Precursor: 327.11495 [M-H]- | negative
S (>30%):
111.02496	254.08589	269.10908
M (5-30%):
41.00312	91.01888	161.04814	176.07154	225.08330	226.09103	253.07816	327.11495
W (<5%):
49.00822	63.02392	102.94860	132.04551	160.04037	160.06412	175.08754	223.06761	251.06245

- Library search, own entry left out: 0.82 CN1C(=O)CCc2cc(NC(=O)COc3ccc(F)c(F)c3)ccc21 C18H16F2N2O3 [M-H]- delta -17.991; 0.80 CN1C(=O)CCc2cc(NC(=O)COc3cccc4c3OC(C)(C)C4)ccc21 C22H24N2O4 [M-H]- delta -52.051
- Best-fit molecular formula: C18H17FN2O3
- What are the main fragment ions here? 269.10908 C16H14FN2O-, 254.08589 C15H11FN2O-, 111.02496 C6H4FO-
- What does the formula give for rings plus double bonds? 11
- Assigned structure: CN1C(=O)CCc2cc(NC(=O)COc3ccc(F)cc3)ccc21
- Which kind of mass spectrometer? Orbitrap ID-X, MSn scans merged into one pseudo-MS2
- Collision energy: merged NCE 20/30/40/60
